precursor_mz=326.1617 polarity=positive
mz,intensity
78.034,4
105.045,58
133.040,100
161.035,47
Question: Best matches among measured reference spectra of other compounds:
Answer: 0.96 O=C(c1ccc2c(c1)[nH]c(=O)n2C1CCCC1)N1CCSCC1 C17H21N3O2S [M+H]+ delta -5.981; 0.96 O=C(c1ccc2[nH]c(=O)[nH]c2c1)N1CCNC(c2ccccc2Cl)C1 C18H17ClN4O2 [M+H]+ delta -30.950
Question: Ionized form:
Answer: [M+H]+
Question: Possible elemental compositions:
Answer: C17H19N5O2 (+1.7 ppm), C14H23ClF3N3 (+3.6 ppm), C14H23N5O2S (-8.7 ppm); 31 CHNOPSFCl formulas within 10 ppm
Question: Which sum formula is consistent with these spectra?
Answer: C17H19N5O2
Question: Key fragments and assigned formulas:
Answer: 161.035 C8H5N2O2+, 133.040 C7H5N2O+, 105.045 C6H5N2+
Question: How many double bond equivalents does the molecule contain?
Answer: 11
Question: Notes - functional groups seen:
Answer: amide; benzene ring; imidazole; pyrazole
Question: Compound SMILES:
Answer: O=C(NCc1cc[nH]n1)c1ccc2c(c1)[nH]c(=O)n2C1CCCC1
Question: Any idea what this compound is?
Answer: 1-cyclopentyl-2-oxo-N-[(1H-pyrazol-3-yl)methyl]-2,3-dihydro-1H-1,3-benzodiazole-5-carboxamide
Question: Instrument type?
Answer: Bruker timsTOF Pro 2
Question: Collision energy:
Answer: 60 eV
Question: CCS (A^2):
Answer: 184.9
